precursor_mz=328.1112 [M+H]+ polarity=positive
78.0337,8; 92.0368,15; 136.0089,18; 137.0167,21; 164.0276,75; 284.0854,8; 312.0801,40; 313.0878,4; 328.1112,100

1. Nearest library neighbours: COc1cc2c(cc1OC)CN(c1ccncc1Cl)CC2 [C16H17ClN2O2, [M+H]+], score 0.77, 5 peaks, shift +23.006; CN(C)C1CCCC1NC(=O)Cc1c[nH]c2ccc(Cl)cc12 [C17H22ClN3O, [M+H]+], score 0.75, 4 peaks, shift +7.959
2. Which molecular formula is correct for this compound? C17H17N3O2S
3. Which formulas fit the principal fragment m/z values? 312.0801 C16H14N3O2S+, 164.0276 C7H6N3S+, 137.0167 C6H5N2S+
4. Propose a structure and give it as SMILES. COc1cc2c(cc1OC)CN(c1nc3cnccc3s1)CC2
5. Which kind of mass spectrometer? Orbitrap ID-X, MSn scans merged into one pseudo-MS2
6. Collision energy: NCE 20/40/45/60 merged
